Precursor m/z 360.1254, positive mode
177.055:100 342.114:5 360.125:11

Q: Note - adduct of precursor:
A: [M+H]+
Q: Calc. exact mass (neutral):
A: 359.1169
Q: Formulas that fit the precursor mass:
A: C19H18FNO5 (+3.4 ppm), C9H20Cl2FN9O (+8.2 ppm), C17H18ClN5O2 (+9.0 ppm), C16H18N5O3P (+9.5 ppm); 85 CHNOPSFCl formulas within 10 ppm
Q: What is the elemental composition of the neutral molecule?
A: C19H18FNO5
Q: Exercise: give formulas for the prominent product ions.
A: 342.114 C19H17FNO4+
Q: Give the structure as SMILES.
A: O=C(NCC(C(=O)O)c1ccc(F)cc1)c1cccc2c1OCCCO2
Q: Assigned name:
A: 3-[(3,4-dihydro-2H-1,5-benzodioxepin-6-yl)formamido]-2-(4-fluorophenyl)propanoic acid
Q: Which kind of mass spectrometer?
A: Bruker timsTOF Pro 2
Q: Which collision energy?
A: 20 eV
Q: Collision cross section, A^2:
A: 178.2
